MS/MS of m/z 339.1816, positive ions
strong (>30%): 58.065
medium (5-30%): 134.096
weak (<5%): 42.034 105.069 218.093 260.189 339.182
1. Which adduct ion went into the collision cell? [M+H]+
2. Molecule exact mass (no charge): 338.1743
3. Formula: C19H22N4O2
4. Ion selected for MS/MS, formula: C19H23N4O2+
5. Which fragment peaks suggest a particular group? 58.065 = dimethyliminium
6. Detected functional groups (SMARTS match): tertiary amine; urea; benzene ring
7. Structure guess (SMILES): CN(C)Cc1noc2ccc(NC(=O)NCCc3ccccc3)cc12
8. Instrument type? Orbitrap ID-X
9. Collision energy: NCE 30%
